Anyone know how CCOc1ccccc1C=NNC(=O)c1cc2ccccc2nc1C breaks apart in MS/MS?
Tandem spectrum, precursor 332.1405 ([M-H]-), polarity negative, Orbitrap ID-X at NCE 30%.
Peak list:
ProductMz | rel_int | assignment
41.998 | 10 | CNO-
43.018 | 3 | C2H3O-
117.045 | 100 | C7H5N2-
118.029 | 8 | C7H4NO-
142.065 | 17 | C10H8N-
143.024 | 13 | C8H3N2O-
167.061 | 3 | C11H7N2-
168.045 | 4 | C11H6NO-
185.071 | 4 | C11H9N2O-
230.097 | 5 | 
258.102 | 3 | C17H12N3-
259.087 | 7 | C17H11N2O-
286.098 | 29 | C18H12N3O-
332.140 | 8 | C20H18N3O2-
